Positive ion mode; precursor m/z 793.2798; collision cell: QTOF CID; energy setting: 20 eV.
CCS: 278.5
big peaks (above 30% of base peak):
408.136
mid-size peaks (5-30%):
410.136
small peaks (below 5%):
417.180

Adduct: [2M+Na]+. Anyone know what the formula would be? C20H23N3O3S. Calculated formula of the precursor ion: C40H46N6NaO6S2+.
